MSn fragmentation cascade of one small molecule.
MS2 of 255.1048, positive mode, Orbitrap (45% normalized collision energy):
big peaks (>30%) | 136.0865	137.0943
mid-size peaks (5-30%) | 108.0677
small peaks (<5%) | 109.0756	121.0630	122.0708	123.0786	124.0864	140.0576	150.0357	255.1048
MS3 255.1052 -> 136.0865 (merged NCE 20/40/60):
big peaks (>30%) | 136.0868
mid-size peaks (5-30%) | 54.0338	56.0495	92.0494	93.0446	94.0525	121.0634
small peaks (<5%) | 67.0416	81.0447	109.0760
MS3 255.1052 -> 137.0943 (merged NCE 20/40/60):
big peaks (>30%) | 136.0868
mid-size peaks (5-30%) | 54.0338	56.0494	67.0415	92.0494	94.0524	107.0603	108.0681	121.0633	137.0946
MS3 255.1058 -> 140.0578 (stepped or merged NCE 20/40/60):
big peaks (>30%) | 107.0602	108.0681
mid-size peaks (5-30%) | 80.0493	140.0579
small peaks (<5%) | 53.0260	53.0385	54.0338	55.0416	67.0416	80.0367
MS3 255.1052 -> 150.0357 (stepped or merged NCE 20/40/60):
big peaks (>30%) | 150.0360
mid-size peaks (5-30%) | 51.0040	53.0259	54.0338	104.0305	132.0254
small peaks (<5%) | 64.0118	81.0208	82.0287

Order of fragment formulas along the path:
C11H13F2N4O+ -(C4H3F2NO)-> C7H10N3+
C11H13F2N4O+ -(C4H2F2NO)-> C7H11N3+
Question: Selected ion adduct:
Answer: [M+H]+
Question: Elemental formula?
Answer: C11H12F2N4O
Question: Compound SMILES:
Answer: c1c(CNc2cc(CC)ncn2)noc1C(F)F
